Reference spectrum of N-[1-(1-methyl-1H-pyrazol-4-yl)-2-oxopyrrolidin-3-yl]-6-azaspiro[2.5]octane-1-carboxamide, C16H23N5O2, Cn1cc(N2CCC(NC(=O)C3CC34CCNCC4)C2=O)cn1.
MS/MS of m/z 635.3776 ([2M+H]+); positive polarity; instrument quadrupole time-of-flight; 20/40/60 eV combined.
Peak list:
318.1923; 1000 | 181.1086; 202 | 138.0918; 53
109.0660; 24
